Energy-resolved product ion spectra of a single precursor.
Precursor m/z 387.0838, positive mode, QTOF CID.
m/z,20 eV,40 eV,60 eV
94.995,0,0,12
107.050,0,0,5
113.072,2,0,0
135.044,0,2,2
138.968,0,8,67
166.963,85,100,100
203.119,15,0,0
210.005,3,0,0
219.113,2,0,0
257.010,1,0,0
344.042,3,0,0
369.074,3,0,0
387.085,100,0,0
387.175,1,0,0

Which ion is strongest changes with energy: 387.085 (C19H19N2O3S2+) at the low end, 166.963 (C7H3OS2+) at the high end.
{"adduct": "[M+H]+", "fragments": "203.119 C12H15N2O+, 166.963 C7H3OS2+, 138.968 C6H3S2+", "formula": "C19H18N2O3S2", "smiles": "O=C(O)c1ccc(CN2CCN(C(=O)c3cc4sccc4s3)CC2)cc1"}
